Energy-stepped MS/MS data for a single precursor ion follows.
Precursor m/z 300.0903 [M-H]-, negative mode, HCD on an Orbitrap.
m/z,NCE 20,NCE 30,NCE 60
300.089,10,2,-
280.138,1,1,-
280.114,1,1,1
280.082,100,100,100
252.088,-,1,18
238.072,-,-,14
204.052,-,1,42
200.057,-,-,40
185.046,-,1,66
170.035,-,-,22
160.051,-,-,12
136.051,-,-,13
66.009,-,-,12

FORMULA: C14H12FN5O2
NAME: 2-fluoro-N-(7-hydroxy-5,6-dimethyl[1,2,4]triazolo[1,5-a]pyrimidin-2-yl)benzamide
SMILES: Cc1nc2nc(NC(=O)c3ccccc3F)[nH]n2c(=O)c1C
